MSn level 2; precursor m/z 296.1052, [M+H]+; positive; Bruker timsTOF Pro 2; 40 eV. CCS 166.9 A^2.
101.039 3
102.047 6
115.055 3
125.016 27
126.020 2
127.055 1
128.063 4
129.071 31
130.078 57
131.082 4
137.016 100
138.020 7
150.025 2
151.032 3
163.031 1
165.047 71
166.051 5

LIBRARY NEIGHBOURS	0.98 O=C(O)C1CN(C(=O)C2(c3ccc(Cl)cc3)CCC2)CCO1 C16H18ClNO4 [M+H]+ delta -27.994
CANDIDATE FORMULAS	C8H18ClN7OS (-1.0 ppm), C15H18ClNO3 (+1.4 ppm), C13H15ClFN5 (-7.0 ppm), C14H15F2N3S (+8.3 ppm), C10H15F6NO2 (-9.4 ppm); 35 CHNOPSFCl formulas within 10 ppm
FORMULA	C15H18ClNO3
PRECURSOR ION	C15H19ClNO3+
DIAGNOSTIC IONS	125.016 = chlorobenzyl
SMILES	CC(CC(=O)O)NC(=O)C1(c2ccc(Cl)cc2)CCC1
NAME	3-{[1-(4-chlorophenyl)cyclobutyl]formamido}butanoic acid
